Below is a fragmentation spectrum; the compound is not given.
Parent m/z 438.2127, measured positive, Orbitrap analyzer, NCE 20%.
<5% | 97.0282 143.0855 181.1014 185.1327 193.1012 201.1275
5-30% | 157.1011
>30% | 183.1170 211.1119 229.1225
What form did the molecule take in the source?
[M+NH4]+
Molecular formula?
C22H28O8
What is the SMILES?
C=C1C(=O)OC2C=C(C)C(OC(C)=O)CC=C(C)CC(OC(=O)C(=CCO)CO)C12
